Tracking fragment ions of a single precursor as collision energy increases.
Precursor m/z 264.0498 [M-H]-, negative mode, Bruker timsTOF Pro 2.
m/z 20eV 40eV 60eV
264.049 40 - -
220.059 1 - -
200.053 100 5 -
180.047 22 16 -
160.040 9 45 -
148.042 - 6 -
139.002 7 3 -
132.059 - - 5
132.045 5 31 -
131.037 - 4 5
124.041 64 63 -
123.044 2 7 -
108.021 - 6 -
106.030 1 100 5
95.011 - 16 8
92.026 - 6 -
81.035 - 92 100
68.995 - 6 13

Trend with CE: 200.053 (C9H8F2NO2-) dominant early, 81.035 (C5H5O-) dominant late.
Identify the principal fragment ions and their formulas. 200.053 C9H8F2NO2-; 180.047 C9H7FNO2-; 160.040 C9H6NO2-; 132.045 C8H6NO-; 124.041 C6H6NO2-; 106.030 C6H4NO-; 95.011 C3H2F3-; 81.035 C5H5O-
From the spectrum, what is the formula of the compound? C10H10F3NO4
Which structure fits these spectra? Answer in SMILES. Cc1ccc(C(=O)NC(CC(=O)O)C(F)(F)F)o1
